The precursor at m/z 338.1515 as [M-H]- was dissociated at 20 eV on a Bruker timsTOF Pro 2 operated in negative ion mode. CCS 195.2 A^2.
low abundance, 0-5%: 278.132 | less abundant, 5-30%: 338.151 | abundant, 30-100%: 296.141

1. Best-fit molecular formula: C19H21N3O3
2. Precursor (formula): C19H20N3O3-
3. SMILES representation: CC(=O)N1CC(O)CC1C(=O)NCc1ccnc(-c2ccccc2)c1
4. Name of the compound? (2R,4S)-1-acetyl-4-hydroxy-N-[(2-phenylpyridin-4-yl)methyl]pyrrolidine-2-carboxamide
